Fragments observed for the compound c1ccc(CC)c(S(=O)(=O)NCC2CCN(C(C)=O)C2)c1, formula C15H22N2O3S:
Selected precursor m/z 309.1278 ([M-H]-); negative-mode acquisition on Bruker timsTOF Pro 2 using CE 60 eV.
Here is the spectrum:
63.963 | 0.76 = O2S- / 64.971 | 1.00 = HO2S- / 78.975 | 0.45 = HNO2S- / 79.982 | 0.25 = H2NO2S- /
91.981 | 0.38 = CH2NO2S- / 105.071 | 0.13 = C8H9- / 106.043 | 0.24 / 121.065 | 0.24 /
130.066 | 0.20 / 141.002 | 0.14 = C6H5O2S- / 149.007 | 0.85 = C8H5OS- / 150.014 | 0.31 = C8H6OS- /
151.022 | 0.23 = C8H7OS- / 169.035 | 0.92 = C8H9O2S- / 184.044 | 0.70 = C8H10NO2S- / 267.117 | 0.14 = C13H19N2O2S-
